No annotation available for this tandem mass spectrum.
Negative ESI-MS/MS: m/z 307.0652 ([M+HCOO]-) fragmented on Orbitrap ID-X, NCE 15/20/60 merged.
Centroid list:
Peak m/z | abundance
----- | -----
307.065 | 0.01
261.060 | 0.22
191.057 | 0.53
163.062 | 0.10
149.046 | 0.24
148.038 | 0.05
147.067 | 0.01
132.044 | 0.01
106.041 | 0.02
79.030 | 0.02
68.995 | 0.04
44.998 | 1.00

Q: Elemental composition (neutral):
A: C9H9F3N4O2
Q: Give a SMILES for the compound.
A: Cn1ncc2c(=O)n(CC(O)C(F)(F)F)cnc21
Q: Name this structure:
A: 1-methyl-5-(3,3,3-trifluoro-2-hydroxypropyl)-1H,4H,5H-pyrazolo[3,4-d]pyrimidin-4-one
